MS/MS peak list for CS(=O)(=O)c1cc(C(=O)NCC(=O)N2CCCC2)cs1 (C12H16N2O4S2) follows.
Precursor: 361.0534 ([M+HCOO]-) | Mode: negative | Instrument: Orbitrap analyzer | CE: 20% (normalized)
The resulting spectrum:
strong (>30%): 44.9977 78.9854 [CH3O2S-] 235.0540 [C11H11N2O2S-] 315.0475 [C12H15N2O4S2-]
medium (5-30%): 160.9730 [C5H5O2S2-]
weak (<5%): 80.9800 [C4HS-]
